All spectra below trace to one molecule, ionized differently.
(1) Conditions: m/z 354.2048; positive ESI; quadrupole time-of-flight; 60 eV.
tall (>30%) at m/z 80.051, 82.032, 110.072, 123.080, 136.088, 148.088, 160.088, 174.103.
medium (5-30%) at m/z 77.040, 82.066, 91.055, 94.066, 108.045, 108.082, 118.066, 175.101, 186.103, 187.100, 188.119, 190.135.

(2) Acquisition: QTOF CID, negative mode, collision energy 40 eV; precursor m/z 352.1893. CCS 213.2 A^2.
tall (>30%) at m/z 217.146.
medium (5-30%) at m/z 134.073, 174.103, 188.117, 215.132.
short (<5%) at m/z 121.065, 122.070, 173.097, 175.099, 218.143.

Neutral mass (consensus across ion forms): 353.1975 from 354.2048 as [M+H]+; 353.1966 from 352.1893 as [M-H]-
1. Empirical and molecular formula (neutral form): C18H23N7O
2. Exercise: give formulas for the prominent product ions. from the [M-H]- precursor, 217.146 C12H17N4-; 215.132 C12H15N4-; 174.103 C10H12N3-; 134.073 C7H8N3-; 122.070 C6H8N3-
3. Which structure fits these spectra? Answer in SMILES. O=C(c1cn(C2CC2)nn1)N1CC(c2nc(C3CC3)n[nH]2)C(C2CC2)C1
